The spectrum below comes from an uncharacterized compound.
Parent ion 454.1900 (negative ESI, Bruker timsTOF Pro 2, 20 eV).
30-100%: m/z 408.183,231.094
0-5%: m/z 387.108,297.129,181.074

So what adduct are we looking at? [M+HCOO]-
Which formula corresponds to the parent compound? C22H24FN5O2
functional_groups: amide; benzene ring; pyridine; pyrazole; aryl fluoride
Connectivity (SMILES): CN(C)c1ccc(CNC(=O)C2CCOC2c2cnn(-c3ccccc3F)c2)cn1
